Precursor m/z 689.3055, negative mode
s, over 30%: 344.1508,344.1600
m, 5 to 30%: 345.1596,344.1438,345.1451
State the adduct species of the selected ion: [2M-H]-
Neutral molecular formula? C19H23NO5
Which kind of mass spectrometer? Bruker timsTOF Pro 2
Energy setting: 20 eV
CCS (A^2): 256.4
